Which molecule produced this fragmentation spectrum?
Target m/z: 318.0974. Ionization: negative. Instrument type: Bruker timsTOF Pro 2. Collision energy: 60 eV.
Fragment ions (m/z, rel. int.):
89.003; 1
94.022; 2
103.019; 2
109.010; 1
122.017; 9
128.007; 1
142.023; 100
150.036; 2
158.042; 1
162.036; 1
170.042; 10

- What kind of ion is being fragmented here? [M-H]-
- What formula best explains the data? C14H19F2NO3S
- In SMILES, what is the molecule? CC1(C)CCN(Cc2c(F)ccc(O)c2F)CCS1(=O)=O
